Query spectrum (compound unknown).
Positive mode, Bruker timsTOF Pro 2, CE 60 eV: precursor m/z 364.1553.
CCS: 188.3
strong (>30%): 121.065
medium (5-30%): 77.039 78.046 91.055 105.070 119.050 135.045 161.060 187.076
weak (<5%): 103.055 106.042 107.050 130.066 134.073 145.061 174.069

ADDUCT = [M+H]+
FORMULA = C22H21NO4
SMILES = COc1ccc(CN(C(=O)c2cc(=O)c3cc(C)ccc3o2)C2CC2)cc1
